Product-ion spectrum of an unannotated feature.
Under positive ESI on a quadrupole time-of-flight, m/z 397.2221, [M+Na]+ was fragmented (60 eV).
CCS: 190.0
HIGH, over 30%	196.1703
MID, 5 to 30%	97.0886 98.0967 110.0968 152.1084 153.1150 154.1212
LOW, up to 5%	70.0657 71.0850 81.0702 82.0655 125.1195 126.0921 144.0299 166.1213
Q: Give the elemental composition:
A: C20H30N4O3
Q: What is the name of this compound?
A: N2-{[(2R)-1-(2,3-dimethylbutanoyl)piperidin-2-yl]methyl}-N2-methylpyridine-2,6-dicarboxamide
Q: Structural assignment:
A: CC(C)C(C)C(=O)N1CCCCC1CN(C)C(=O)c1cccc(C(N)=O)n1
